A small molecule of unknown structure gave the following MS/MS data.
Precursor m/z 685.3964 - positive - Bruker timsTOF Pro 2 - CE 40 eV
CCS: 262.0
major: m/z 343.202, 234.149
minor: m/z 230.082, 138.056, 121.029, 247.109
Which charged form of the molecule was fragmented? [2M+H]+
Neutral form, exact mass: 342.1943
Write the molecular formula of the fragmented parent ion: C40H53N4O6+
MS2 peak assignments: 343.202 C20H27N2O3+; 234.149 C14H20NO2+; 230.082 C13H12NO3+; 138.056 C7H8NO2+
Which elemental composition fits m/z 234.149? C14H20NO2+
Which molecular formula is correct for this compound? C20H26N2O3
How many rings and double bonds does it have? 9
Functional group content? amide; benzene ring
Give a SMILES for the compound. C(=O)(NC1CCCCCC1)c1ccc(OCc2c(C)noc2C)cc1
